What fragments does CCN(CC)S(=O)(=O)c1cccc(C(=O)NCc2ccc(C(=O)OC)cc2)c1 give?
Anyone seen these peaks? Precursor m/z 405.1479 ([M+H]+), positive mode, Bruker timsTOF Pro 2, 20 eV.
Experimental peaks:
149.061:103[C9H9O2+] 302.048:21[C15H12NO4S+] 373.122:999[C19H21N2O4S+] 375.121:105 391.131:29[C19H23N2O5S+] 405.148:112[C20H25N2O5S+]
Collision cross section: 206.1
